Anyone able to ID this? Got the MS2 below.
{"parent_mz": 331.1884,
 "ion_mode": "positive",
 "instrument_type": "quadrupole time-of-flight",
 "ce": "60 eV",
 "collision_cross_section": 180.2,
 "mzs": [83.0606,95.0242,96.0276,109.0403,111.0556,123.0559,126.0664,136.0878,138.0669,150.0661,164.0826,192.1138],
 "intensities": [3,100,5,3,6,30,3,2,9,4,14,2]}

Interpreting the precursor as [M+H]+ gives M = 331.1884 - 1.0073, i.e. 330.1811 Da.
Within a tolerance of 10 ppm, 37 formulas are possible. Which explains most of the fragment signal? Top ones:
C16H22N6O2 +2.1 ppm, 97%
C11H23ClN10 +4.7 ppm, 97%
C15H26N2O6 +6.2 ppm, 100%
Fragments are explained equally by C16H22N6O2 and C15H26N2O6; identified formula C16H22N6O2 (+2.1 ppm, RDBE 9).
Diagnostic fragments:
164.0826 C8H10N3O+, loss of C8H13N3O
150.0661 C7H8N3O+, loss of C9H15N3O
138.0669 C6H8N3O+, loss of C10H15N3O
123.0559 C6H7N2O+, loss of C10H16N4O
111.0556 C5H7N2O+, loss of C11H16N4O
95.0242 C4H3N2O+, loss of C12H20N4O
83.0606 C4H7N2+, loss of C12H16N4O2
Substructure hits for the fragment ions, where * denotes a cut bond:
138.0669 *NC(=O)c1cnn(CC)c1
123.0559 *C(=O)c1cnn(CC)c1
111.0556 *c1nccn(C)c1=O
83.0606 *Cn1cc(*)cn1
Answer: C16H22N6O2, CCn1cc(C(=O)NC2CCCN(c3nccn(C)c3=O)C2)cn1
